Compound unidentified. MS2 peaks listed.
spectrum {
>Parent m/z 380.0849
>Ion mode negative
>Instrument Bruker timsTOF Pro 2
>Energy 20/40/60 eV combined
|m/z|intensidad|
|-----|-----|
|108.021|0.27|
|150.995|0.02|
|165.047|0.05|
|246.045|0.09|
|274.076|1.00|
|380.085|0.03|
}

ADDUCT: [M-H]-
FORMULA: C17H20ClN3O3S
SMILES: CS(=O)(=O)CCn1ccc(NC(=O)C2(c3cccc(Cl)c3)CCC2)n1
